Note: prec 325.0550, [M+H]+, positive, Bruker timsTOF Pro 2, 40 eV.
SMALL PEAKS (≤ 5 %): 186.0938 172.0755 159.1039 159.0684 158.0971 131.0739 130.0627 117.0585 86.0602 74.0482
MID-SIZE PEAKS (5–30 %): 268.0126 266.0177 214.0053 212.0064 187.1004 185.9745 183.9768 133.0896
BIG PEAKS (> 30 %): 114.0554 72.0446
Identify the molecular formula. C14H17BrN2O2
Report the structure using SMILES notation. CC(=O)NCCC(=O)N1CCCc2cc(Br)ccc21
Common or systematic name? N-[3-(6-bromo-1,2,3,4-tetrahydroquinolin-1-yl)-3-oxopropyl]acetamide
